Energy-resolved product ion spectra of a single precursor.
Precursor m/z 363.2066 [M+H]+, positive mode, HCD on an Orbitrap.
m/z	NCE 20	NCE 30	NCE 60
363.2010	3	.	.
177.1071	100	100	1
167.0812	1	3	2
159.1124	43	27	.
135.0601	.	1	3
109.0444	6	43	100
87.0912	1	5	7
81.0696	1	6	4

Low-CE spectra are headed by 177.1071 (C12H14F+); high-CE spectra are headed by 109.0444 (C7H6F+).
1. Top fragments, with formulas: 177.1071 C12H14F+, 159.1124 C7H15N2O2+, 109.0444 C7H6F+
2. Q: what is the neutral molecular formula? C20H27FN2O3
3. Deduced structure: CC(O)C(=O)N1CCN(C(=O)C2(c3ccc(F)cc3)CCCCC2)CC1
